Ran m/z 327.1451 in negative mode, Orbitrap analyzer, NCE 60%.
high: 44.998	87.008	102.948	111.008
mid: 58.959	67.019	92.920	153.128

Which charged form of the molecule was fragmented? [M-H]-
Theoretical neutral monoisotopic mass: 328.1522
Assign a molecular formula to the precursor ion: C16H23O7-
List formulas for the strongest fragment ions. 153.128 C10H17O-, 111.008 C5H3O3-, 87.008 C3H3O3-, 67.019 C4H3O-, 44.998 CHO2-
Composition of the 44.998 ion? CHO2-
Mass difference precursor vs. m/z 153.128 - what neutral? C6H6O6
State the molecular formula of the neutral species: C16H24O7
What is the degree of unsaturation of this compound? 5
Any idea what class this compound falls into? Monoterpenoids
Which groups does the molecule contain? carboxylic acid, ester, alcohol
Can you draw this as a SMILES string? CC1(C)C2CCC1(C)C(OC(=O)CC(O)(CC(=O)O)C(=O)O)C2
